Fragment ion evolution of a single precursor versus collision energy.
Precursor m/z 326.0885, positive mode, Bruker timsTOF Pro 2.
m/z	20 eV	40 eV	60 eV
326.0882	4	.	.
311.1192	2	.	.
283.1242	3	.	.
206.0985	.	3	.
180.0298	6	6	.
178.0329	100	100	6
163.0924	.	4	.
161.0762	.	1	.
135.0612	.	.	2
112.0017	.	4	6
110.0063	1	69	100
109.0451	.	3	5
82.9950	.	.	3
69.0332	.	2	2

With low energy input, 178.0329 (C9H8NOS+) is the prominent product ion; with high energy input, 110.0063 (C5H4NS+) is.
Which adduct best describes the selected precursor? [M+H]+
Formula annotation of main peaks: 178.0329 C9H8NOS+; 110.0063 C5H4NS+
Which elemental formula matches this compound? C15H19NO3S2
Can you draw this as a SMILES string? Cc1oc(-c2ccsc2)nc1CS(=O)CC1CCCCO1
